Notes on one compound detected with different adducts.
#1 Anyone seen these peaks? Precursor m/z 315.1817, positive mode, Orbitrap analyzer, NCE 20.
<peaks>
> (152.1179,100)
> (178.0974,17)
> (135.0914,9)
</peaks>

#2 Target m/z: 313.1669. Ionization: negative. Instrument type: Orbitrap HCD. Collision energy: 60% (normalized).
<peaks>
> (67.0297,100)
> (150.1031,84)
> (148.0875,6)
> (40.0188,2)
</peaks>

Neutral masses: 314.1744 from 315.1817 as [M+H]+; 314.1742 from 313.1669 as [M-H]-.
Q: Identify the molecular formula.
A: C17H22N4O2
Q: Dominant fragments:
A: from the [M+H]+ precursor, 178.0974 C9H12N3O+; 152.1179 C8H14N3+; 135.0914 C8H11N2+
Q: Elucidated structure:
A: COCc1cccc(NC(=O)N2CCCCC2c2ccn[nH]2)c1
